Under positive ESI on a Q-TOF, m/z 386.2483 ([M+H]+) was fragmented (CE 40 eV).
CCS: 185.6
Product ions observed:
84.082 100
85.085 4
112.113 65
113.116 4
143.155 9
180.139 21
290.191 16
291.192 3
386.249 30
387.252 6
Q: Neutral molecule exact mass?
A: 385.2399
Q: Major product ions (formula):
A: 290.191 C13H28N3O2S+; 180.139 C11H18NO+; 143.155 C8H19N2+; 112.113 C7H14N+; 84.082 C5H10N+
Q: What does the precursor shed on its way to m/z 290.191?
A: C6H8O
Q: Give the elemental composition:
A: C19H35N3O3S
Q: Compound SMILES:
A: CN1CCC(CN(C)S(=O)(=O)C2CCCN(C(=O)C3CCCC3)C2)CC1
